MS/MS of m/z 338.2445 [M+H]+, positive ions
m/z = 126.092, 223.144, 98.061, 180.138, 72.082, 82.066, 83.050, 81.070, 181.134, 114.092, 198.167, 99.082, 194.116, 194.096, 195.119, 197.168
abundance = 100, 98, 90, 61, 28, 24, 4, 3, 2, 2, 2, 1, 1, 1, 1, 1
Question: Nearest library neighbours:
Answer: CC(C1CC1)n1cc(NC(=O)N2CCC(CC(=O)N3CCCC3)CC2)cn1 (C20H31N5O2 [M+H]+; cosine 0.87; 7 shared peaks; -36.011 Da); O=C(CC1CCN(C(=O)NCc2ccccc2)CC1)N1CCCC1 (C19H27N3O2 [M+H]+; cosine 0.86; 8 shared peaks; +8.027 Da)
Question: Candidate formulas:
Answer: C18H31N3O3 (+2.0 ppm), C13H32ClN7O (+4.6 ppm), C18H34ClF2N (+7.2 ppm), C15H35N3O3S (-8.0 ppm); 17 CHNOPSFCl formulas within 10 ppm
Question: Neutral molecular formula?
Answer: C18H31N3O3
Question: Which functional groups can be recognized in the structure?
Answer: amide, alcohol, urea, piperidine, pyrrolidine
Question: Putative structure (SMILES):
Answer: O=C(CC1CCN(C(=O)NC2CCC(O)CC2)CC1)N1CCCC1
Question: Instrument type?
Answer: Bruker timsTOF Pro 2
Question: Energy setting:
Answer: 40 eV
Question: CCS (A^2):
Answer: 256.5
